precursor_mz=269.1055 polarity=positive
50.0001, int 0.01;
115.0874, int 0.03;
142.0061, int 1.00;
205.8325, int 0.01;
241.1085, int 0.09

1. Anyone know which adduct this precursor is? [M+H-NH3]+
2. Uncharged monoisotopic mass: 285.1244
3. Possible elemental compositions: C13H20ClN3O2 (+1.3 ppm), C9H13F2N9 (-5.0 ppm), C11H16F5N3 (-5.8 ppm), C8H20FN5O3S (-8.1 ppm); 22 CHNOPSFCl formulas within 10 ppm
4. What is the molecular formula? C13H20ClN3O2
5. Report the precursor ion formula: C13H18ClN2O2+
6. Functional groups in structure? amide; aryl chloride
7. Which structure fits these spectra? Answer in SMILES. CCC(NC(=O)c1cc(Cl)cn1C)(C(N)=O)C(C)C
8. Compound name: 2-[(4-chloro-1-methyl-1H-pyrrol-2-yl)formamido]-2-ethyl-3-methylbutanamide
9. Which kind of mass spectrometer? Bruker timsTOF Pro 2
10. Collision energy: 20 eV
11. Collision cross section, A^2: 167.0
